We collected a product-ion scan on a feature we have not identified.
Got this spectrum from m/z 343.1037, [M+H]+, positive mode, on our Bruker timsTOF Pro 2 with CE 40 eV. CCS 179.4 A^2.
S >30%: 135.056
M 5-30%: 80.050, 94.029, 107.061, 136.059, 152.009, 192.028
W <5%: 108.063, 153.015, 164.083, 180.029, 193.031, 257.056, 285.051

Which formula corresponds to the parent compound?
C17H15FN4OS
Structure, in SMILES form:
Cc1ncc(C(=O)NCc2nc(-c3ccccc3F)cs2)c(C)n1
Identity:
N-{[4-(2-fluorophenyl)-1,3-thiazol-2-yl]methyl}-2,4-dimethylpyrimidine-5-carboxamide
